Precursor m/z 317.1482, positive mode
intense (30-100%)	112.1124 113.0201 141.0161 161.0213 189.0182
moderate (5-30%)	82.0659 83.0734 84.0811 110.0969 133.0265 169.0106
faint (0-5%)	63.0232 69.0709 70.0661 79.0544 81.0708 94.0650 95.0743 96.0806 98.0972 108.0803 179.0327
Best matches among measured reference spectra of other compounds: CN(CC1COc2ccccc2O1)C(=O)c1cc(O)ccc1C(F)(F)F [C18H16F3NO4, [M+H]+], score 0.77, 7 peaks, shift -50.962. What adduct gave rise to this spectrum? [M+H]+. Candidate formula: C15H19F3N2O2. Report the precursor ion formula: C15H20F3N2O2+. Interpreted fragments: 161.0213 C7H4F3O+; 113.0201 C6H3F2+; 112.1124 C7H14N+. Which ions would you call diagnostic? 84.0811 = tetrahydropyridinium (piperidine type). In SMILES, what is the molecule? CN1CCC(CNC(=O)c2cc(O)ccc2C(F)(F)F)CC1. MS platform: Bruker timsTOF Pro 2. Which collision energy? 60 eV. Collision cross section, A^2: 172.4.
